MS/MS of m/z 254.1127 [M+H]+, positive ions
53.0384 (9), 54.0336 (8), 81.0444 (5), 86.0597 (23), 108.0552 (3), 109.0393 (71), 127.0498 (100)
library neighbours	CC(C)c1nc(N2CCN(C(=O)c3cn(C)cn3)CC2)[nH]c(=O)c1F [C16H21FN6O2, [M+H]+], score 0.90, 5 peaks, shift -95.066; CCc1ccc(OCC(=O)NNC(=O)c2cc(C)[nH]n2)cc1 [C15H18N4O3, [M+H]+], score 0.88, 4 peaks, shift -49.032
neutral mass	253.1063
formula	C11H15N3O4
rdbe	6
smiles	Cc1cn[nH]c1C(=O)N1CCOCC1CC(=O)O
instrument	Orbitrap ID-X
collision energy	NCE 60%
